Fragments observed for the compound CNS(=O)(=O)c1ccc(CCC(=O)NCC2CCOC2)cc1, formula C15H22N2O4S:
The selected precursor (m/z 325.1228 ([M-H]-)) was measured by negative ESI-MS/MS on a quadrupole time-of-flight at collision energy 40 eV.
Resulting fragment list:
[63.964,91], [93.997,1000], [103.056,87], [112.077,67], [132.082,285], [134.098,57], [167.018,587], [170.028,977], [196.043,486], [224.037,197], [241.065,134], [325.123,183]
CCS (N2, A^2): 174.7
